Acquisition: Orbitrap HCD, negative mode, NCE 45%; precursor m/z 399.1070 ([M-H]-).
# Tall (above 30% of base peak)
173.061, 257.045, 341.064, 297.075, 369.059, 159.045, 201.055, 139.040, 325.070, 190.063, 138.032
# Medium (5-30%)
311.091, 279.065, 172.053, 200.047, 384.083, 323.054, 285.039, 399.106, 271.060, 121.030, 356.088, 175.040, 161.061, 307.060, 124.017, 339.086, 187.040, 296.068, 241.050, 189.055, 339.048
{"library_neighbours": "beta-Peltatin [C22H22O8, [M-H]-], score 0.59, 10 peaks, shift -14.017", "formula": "C21H20O8", "precursor_ion": "C21H19O8-", "fragments": "369.059 C19H13O8-; 341.064 C18H13O7-; 297.075 C17H13O5-; 257.045 C14H9O5-; 201.055 C12H9O3-; 173.061 C11H9O2-; 159.045 C10H7O2-; 139.040 C7H7O3-", "class": "Lignans, neolignans and related compounds > Lignan lactones", "smiles": "COc1cc(C2c3cc4c(c(O)c3CC3COC(=O)C32)OCO4)cc(OC)c1O", "name": "4-hydroxy-9-(4-hydroxy-3,5-dimethoxy-phenyl)-5a,6,8a,9-tetrahydro-5H-isobenzofuro[6,5-f][1,3]benzodioxol-8-one", "reported_from": "Podophyllum peltatum, Sinopodophyllum hexandrum, Linum flavum, Linum capitatum and 20 more"}
